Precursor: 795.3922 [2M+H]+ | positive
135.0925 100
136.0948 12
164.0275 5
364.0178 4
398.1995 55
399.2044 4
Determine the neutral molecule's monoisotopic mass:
397.1914
Based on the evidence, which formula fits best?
C21H24FN5O2
Degrees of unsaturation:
12
Suggested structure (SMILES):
Cc1ccc(-c2noc(CCC(=O)N(C)C3CCCc4c3cnn4C)n2)cc1F
MS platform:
Bruker timsTOF Pro 2
Collision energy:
20/40/60 eV combined
CCS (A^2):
252.6
